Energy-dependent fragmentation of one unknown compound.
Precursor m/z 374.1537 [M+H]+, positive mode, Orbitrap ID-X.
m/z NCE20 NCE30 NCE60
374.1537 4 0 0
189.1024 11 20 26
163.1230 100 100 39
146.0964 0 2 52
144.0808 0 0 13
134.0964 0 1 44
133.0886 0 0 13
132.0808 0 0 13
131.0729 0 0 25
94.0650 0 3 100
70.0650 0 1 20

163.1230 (C10H15N2+) rules the low-energy spectrum, and 94.0650 (C6H8N+) rules the high-energy one.
1. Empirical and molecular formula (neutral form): C19H23N3O3S
2. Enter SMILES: Cc1cccc(C2CCCN2C(=O)NCc2ccc(S(C)(=O)=O)cc2)n1
